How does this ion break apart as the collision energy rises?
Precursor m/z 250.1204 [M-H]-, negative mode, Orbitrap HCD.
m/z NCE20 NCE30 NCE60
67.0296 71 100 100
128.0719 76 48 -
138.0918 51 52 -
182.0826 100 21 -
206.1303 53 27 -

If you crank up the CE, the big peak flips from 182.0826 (C9H12NO3-) to 67.0296 (C3H3N2-).
formula: C12H17N3O3
smiles: O=C(O)CC1CCCN1C(=O)CCn1cccn1
